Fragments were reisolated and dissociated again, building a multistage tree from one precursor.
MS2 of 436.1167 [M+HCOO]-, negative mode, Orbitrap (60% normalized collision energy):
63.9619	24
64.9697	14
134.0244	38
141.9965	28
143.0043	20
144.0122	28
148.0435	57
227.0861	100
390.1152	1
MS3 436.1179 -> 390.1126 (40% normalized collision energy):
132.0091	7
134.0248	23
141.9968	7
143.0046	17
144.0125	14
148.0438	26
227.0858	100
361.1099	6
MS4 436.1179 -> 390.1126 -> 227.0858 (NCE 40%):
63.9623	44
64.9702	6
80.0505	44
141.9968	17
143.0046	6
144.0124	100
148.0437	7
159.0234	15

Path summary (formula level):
C19H22N3O7S- -(CH2O2)-> C18H20N3O5S- -(C8H5NO3)-> C10H15N2O2S-
Q: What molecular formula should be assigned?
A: C18H21N3O5S
Q: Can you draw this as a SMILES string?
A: Cn1cc(S(=O)(=O)N2CCCCC2)cc1C(=O)Nc1ccc2c(c1)OCO2
